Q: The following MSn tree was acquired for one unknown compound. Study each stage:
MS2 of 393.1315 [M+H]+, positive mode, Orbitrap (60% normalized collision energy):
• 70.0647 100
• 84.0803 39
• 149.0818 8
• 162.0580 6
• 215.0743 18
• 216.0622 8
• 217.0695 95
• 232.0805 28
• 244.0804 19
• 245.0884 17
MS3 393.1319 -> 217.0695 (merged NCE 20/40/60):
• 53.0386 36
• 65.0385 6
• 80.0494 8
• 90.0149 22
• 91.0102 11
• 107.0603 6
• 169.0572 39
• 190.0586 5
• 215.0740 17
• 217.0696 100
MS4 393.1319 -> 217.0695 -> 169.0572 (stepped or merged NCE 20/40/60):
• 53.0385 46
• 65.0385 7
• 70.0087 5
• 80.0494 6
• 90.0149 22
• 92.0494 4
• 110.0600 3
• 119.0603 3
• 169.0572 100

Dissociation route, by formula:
C14H20F3N6O2S+ -(C6H12N2O2S)-> C8H8F3N4+ -(FHN2)-> C8H7F2N2+
FORMULA	C14H19F3N6O2S
SMILES	n1nc2c(C)c(C)c(NCC3CCCN3S(C)(=O)=O)nn2c1C(F)(F)F
